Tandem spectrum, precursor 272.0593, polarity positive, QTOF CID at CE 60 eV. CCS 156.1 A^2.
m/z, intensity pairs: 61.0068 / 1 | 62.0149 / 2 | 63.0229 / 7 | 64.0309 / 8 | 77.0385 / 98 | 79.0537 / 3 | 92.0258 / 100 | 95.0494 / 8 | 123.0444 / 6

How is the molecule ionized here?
[M+H]+
Assigned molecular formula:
C11H13NO5S
SMILES:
COc1ccc(S(=O)(=O)N2CC(C(=O)O)C2)cc1
Name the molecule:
1-(4-methoxybenzenesulfonyl)azetidine-3-carboxylic acid
